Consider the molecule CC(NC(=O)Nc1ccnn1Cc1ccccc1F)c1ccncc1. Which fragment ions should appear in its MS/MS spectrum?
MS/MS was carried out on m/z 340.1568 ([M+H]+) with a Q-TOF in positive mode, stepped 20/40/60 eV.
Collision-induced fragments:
79.0418	0.17
107.0735	0.09
109.0454	0.45 = C7H6F+
121.0767	0.05
134.0481	0.26
149.0715	1.00 = C8H9N2O+
192.0936	0.31 = C10H11FN3+
257.1086	0.04
340.1574	0.52 = C18H19FN5O+
